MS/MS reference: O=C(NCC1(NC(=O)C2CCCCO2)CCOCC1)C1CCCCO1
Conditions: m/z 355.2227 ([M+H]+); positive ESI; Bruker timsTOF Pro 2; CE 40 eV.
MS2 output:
>30%: m/z 85.065 [C5H9O+]; 97.065 [C6H9O+]; 114.092 [C6H12NO+]
5-30%: m/z 84.081 [C5H10N+]; 130.087 [C6H12NO2+]; 196.134 [C11H18NO2+]; 225.161 [C12H21N2O2+]; 226.144 [C12H20NO3+]
Collision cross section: 189.2
